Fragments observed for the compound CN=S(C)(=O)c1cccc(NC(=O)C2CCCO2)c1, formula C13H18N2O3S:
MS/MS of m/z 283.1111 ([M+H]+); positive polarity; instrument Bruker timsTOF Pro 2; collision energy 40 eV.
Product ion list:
# abundant (above 30% of base peak)
155.0409 [C7H9NOS+], 156.0484 [C7H10NOS+], 255.1170 [C12H19N2O2S+], 283.1118 [C13H19N2O3S+]
# less abundant (5-30%)
71.0504 [C4H7O+], 77.0304, 185.0751 [C8H13N2OS+], 211.0541 [C9H11N2O2S+]
Collision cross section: 167.8
